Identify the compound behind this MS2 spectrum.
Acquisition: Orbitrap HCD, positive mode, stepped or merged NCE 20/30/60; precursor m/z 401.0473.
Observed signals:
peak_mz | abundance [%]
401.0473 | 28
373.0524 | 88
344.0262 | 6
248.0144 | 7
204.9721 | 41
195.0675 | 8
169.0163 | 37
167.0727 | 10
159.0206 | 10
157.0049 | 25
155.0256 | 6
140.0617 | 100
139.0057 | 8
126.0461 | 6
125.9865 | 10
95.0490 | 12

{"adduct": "[M+H]+", "neutral_losses": "CO (carbon monoxide) to 373.0524", "formula": "C15H14ClFN4O4S", "groups": "lactam, methoxy, sulfonamide, benzene ring, piperazine, pyrimidine, aryl fluoride", "smiles": "COc1ccc(S(=O)(=O)N2CCN(c3ncc(F)cn3)C(=O)C2)cc1Cl"}
